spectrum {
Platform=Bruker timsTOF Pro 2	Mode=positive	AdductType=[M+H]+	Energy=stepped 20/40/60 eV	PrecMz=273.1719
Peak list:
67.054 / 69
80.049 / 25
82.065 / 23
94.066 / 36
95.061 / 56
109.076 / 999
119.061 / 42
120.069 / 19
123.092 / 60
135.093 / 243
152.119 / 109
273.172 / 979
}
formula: C15H20N4O
fragments: 152.119 C8H14N3+; 135.093 C8H11N2+; 123.092 C7H11N2+; 109.076 C6H9N2+; 67.054 C5H7+
groups: amide, nitrile, pyrazole
smiles: C1CCN(C(=O)CC2(C#N)CCC2)Cc2cnn(C)c21
